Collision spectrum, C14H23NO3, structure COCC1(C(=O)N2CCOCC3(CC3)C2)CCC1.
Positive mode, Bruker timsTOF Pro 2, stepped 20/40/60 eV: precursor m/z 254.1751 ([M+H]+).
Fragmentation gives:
254.175=0.75 C14H24NO3+ | 222.149=0.05 C13H20NO2+ | 171.102=0.06 C9H15O3+ | 170.118=0.59 C9H16NO2+ | 142.087=0.03 C7H12NO2+ | 138.092=0.12 C8H12NO+ | 127.076=0.14 C7H11O2+ | 126.092=0.02 C7H12NO+ | 110.097=0.06 C7H12N+ | 99.081=1.00 C6H11O+ |
95.050=0.07 C6H7O+ | 94.066=0.03 C6H8N+ | 69.070=0.03 C5H9+ | 67.055=0.48 C5H7+ | 65.039=0.05 C5H5+
CCS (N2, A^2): 156.5
